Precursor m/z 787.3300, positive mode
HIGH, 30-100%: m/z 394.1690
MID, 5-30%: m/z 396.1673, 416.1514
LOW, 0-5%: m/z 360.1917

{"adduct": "[2M+H]+", "formula": "C20H27NO5S", "precursor_ion": "C40H55N2O10S2+", "fragments": "394.1690 C20H28NO5S+", "rdbe": "8", "instrument": "Bruker timsTOF Pro 2", "collision_energy": "20 eV", "ccs": "269.3"}
